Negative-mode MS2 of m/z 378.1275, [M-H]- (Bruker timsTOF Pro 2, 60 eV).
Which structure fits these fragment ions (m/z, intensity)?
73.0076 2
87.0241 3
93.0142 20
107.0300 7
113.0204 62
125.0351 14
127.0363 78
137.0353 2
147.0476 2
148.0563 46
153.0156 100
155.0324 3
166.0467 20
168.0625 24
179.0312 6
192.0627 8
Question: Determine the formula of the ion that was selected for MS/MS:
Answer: C18H18F2N3O4-
Question: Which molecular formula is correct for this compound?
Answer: C18H19F2N3O4
Question: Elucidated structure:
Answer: Cc1[nH]c(=O)[nH]c(=O)c1CCC(=O)N1CCOCC1c1cc(F)cc(F)c1
Question: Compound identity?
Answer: 5-{3-[3-(3,5-difluorophenyl)morpholin-4-yl]-3-oxopropyl}-6-methyl-1,2,3,4-tetrahydropyrimidine-2,4-dione
